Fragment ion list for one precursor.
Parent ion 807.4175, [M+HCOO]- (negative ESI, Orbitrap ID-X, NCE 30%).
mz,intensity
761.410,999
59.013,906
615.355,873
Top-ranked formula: C41H62O13. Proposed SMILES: CC(C)C1=CC(=O)C(C)(C2C(O)CC3(C)C4CC=C5C(CCC(OC6OCC(O)C(O)C6OC6OC(C)C(O)C(O)C6O)C5(C)C)C4(C)C(=O)CC23C)O1. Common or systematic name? Picfeltarraenin IA. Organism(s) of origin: Picria felterrae.
